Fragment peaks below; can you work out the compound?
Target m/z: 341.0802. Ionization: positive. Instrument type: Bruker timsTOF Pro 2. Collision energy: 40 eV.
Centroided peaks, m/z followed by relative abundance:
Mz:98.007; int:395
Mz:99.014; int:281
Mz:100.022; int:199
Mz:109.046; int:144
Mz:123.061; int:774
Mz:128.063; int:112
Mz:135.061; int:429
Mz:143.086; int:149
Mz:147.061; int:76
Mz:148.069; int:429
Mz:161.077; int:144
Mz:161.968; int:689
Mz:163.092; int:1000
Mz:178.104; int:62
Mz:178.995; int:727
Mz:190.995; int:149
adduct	[M+H]+
formula	C15H17FN2O2S2
smiles	Cc1ncc(S(=O)(=O)N2CCCC2c2ccc(F)cc2C)s1
